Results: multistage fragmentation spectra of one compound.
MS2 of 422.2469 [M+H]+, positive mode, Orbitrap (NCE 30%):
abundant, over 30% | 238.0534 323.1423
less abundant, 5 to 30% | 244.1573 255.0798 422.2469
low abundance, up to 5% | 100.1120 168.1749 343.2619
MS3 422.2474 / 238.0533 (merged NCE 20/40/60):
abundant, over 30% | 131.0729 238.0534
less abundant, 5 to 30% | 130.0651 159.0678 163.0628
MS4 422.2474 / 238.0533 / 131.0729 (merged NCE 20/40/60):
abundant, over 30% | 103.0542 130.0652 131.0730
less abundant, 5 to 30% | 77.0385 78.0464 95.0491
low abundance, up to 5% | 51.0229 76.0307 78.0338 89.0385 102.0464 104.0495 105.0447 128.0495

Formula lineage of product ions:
C22H36N3O3S+, minus C11H24N2 gives C11H12NO3S+, minus C2H3O3S gives C9H9N+
Formula	C22H35N3O3S
Smiles	C(C)(C)C(CNC(=O)c1ccc2c(c1)CCCN2S(C)(=O)=O)N1CCC(C)CC1
